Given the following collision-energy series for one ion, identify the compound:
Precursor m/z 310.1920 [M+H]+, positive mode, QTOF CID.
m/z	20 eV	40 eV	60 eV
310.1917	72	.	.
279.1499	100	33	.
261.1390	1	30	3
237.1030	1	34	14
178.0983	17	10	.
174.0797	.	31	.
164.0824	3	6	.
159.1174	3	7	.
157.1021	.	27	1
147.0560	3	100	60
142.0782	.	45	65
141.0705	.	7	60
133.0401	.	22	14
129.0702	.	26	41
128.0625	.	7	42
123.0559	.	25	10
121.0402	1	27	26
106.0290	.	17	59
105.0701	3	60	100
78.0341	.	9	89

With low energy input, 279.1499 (C18H19N2O+) is the prominent product ion; with high energy input, 105.0701 (C8H9+) is.
Major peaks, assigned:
279.1499 C18H19N2O+; 261.1390 C18H17N2+; 237.1030 C15H13N2O+; 178.0983 C9H12N3O+; 174.0797 C10H10N2O+; 157.1021 C12H13+; 147.0560 C8H7N2O+; 142.0782 C11H10+
Elemental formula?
C19H23N3O
Proposed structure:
CNC(=O)c1cccnc1N1CC(c2ccccc2C)CC1C
